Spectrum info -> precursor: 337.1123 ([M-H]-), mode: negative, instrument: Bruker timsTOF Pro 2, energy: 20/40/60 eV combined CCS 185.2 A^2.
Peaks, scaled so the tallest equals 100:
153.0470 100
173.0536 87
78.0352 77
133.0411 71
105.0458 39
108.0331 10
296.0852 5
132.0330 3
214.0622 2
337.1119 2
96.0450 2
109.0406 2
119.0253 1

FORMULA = C15H16F2N4O3
SMILES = c1ccc(NC(=O)Nc2c(C)noc2C2CC2)c(OCC(F)F)n1
